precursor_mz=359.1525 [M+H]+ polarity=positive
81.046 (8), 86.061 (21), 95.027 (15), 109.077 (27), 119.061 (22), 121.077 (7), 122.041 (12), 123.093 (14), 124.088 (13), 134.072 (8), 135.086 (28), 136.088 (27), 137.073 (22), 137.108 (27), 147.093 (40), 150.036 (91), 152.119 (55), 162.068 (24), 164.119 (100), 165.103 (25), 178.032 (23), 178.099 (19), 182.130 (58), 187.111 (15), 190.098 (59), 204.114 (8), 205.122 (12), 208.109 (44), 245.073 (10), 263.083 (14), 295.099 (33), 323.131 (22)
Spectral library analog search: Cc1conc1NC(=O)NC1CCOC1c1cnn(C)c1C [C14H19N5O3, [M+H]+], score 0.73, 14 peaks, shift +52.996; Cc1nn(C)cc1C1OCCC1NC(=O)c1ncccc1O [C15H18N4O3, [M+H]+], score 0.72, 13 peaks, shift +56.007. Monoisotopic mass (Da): 358.1441. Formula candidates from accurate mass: C12H25Cl2FN6O (+0.4 ppm), C9H21F2N8O3P (+2.8 ppm), C12H27ClN4O4S (+3.0 ppm), C18H19FN4O3 (+3.1 ppm), C15H23ClF4N2O (+4.8 ppm); 75 CHNOPSFCl formulas within 10 ppm. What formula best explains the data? C18H19FN4O3. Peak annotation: 323.131 C18H16FN4O+, 295.099 C16H12FN4O+, 178.032 C9H5FNO2+, 150.036 C8H5FNO+, 86.061 C4H8NO+. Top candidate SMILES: CCn1nccc1C1OCCC1NC(=O)Cc1noc2ccc(F)cc12. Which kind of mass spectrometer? Bruker timsTOF Pro 2. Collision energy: 40 eV. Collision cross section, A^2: 184.8.
